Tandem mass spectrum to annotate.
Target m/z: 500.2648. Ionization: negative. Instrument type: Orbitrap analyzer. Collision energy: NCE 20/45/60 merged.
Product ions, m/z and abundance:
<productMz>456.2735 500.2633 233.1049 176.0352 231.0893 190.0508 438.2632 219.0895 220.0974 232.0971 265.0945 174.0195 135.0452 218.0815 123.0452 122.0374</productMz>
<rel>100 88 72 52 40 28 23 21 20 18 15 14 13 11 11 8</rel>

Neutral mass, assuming [M-H]-: 500.2648 + 1.0073 = 501.2721 Da.
Entry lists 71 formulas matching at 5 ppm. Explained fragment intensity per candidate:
C22H40N5O6P +0.9 ppm, 100%
C28H39NO7 -1.1 ppm, 100%
C21H36FN7O6 +1.9 ppm, 100%
C21H39N7O5S -2.5 ppm, 100%
Rather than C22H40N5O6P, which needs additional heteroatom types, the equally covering C28H39NO7 is selected (-1.1 ppm, RDBE 10).
Formulas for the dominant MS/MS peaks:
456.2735 C27H38NO5-, loss of carbon dioxide (CO2)
438.2632 C27H36NO4-, loss of CH2O3
265.0945 C13H15NO5-, loss of C15H23O2
232.0971 C13H14NO3-, loss of C15H24O4
220.0974 C12H14NO3-, loss of C16H24O4
219.0895 C12H13NO3-, loss of C16H25O4
190.0508 C10H8NO3-, loss of C18H30O4
176.0352 C9H6NO3-, loss of C19H32O4
174.0195 C9H4NO3-, loss of C19H34O4
Candidate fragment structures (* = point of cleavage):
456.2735 *C(C(C)C)N1Cc2c(cc(O)c3c2OC2(C3)C(C)CCC3C(C)(C)C(O)C(O)CC32C)C1=O
265.0945 *Oc1c(*)c(O)cc2c1CN(C(C(=O)O)C(C)C)C2=O
Anyone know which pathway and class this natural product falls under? Terpenoids / Pseudoalkaloids
Found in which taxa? Stachybotrys chartarum
The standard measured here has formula C28H39NO7 and structure O=C(O)C(C(C)C)N1Cc2c(cc(O)c3c2OC2(C3)C(C)CCC3C(C)(C)C(O)C(O)CC32C)C1=O.
